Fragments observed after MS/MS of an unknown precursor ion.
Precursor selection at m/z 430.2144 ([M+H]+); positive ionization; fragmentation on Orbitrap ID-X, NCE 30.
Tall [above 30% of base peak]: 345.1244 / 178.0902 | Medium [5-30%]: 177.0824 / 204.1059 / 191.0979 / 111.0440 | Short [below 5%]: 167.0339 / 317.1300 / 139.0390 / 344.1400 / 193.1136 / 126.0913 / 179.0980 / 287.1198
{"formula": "C23H28FN3O4", "smiles": "O=C(COc1coc(CN2CCN(c3ccccc3F)CC2)cc1=O)NC1CCCC1"}
